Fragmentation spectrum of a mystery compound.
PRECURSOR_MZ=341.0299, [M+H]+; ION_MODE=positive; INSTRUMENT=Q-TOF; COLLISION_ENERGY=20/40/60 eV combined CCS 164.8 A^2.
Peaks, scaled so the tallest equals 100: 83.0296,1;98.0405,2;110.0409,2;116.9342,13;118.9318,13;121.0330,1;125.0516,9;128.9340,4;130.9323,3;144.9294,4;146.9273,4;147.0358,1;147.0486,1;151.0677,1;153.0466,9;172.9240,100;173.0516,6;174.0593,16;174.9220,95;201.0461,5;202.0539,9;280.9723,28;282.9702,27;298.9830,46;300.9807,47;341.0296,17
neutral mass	340.0223
precursor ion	C14H15BrFN2O2+
fragments	298.9830 C11H9BrFN2O2+; 280.9723 C11H7BrFN2O+; 202.0539 C11H7FN2O+; 174.0593 C10H7FN2+; 172.9240 C5H2BrO2+; 153.0466 C7H6FN2O+; 125.0516 C6H6FN2+; 116.9342 C3H2Br+
neutral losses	C3H6 (propene) to 298.9830
formula	C14H14BrFN2O2
rdbe	8
groups	amide, aniline nitrogen, benzene ring, furan, aryl fluoride, aryl bromide
smiles	CC(C)Nc1cc(F)ccc1NC(=O)c1occc1Br
